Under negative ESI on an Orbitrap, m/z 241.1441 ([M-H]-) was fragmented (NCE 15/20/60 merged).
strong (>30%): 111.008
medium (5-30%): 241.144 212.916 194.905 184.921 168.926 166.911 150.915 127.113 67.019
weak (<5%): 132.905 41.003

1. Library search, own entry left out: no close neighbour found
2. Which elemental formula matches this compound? C13H22O4
3. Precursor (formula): C13H21O4-
4. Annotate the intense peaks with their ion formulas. 127.113 C8H15O-; 111.008 C5H3O3-; 67.019 C4H3O-
5. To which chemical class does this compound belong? Lipids and lipid-like molecules > Fatty Acyls > Fatty acid esters
6. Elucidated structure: C(=C)(CC(=O)OCCCCCCCC)C(=O)O
7. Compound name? 4-Octyl Itaconate
